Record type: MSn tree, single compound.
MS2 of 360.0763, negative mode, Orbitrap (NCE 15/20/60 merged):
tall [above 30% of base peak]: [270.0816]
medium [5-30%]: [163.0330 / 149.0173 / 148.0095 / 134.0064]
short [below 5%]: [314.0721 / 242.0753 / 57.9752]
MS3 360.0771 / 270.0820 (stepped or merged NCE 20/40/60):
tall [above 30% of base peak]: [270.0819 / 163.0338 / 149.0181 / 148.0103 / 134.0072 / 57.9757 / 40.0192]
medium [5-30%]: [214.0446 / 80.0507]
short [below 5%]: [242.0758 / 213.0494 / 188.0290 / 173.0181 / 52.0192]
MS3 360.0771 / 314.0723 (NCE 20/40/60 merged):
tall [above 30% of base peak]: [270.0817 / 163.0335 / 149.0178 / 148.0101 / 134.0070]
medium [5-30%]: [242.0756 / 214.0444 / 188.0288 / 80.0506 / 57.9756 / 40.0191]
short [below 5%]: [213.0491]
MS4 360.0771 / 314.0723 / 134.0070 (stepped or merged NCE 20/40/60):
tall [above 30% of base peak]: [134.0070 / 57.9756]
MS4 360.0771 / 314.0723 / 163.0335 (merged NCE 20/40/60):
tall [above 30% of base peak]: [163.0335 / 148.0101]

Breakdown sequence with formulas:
C15H14N5O4S-, minus C2H2O4 gives C13H12N5S-
C15H14N5O4S-, minus CH2O2 gives C14H12N5O2S-, minus C7H8N4O2 gives C7H4NS-
C15H14N5O4S-, minus CH2O2 gives C14H12N5O2S-, minus C6H5N3O2 gives C8H7N2S-
Ion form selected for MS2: [M+HCOO]-
What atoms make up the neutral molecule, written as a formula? C14H13N5O2S
Deduced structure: O=C(O)c1cn(C2CCN(c3nc4ccccc4s3)C2)nn1
